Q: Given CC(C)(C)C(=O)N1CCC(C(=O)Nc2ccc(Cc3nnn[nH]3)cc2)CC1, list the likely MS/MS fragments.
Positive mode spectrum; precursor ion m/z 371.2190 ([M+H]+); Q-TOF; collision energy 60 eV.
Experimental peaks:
84.082 (331, C5H10N+), 94.065 (61, C6H8N+), 106.066 (999, C7H8N+), 106.070 (131), 112.075 (199, C6H10NO+), 156.079 (45, C11H10N+)
